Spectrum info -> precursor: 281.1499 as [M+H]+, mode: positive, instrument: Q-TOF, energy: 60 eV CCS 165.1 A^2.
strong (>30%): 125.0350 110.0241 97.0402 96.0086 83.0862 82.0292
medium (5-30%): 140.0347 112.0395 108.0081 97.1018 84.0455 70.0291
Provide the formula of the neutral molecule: C14H20N2O4. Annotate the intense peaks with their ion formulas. 140.0347 C6H6NO3+, 125.0350 C5H5N2O2+, 112.0395 C5H6NO2+, 110.0241 C5H4NO2+, 97.0402 C4H5N2O+, 96.0086 C4H2NO2+, 83.0862 C6H11+, 82.0292 C4H4NO+. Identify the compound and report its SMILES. COC(=O)c1ncoc1CNC(=O)CC1(C)CCCC1.
